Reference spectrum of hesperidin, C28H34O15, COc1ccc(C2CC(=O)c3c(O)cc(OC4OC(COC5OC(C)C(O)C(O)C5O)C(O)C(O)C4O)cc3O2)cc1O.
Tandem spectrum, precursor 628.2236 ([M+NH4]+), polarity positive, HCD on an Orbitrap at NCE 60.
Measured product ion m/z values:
MAJOR, >30%: 153.0180 [C7H5O4+],177.0546 [C10H9O3+]
MODERATE, 5-30%: 67.0176 [C4H3O+],71.0489 [C4H7O+],85.0281 [C4H5O2+],163.0388 [C9H7O3+],171.0288 [C7H7O5+],179.0340 [C9H7O4+]
MINOR, <5%: 68.9969 [C3HO2+],117.0333 [C8H5O+],137.0596 [C8H9O2+],145.0283 [C9H5O2+],149.0595 [C9H9O2+],151.0753 [C9H11O2+],303.0863 [C16H15O6+]
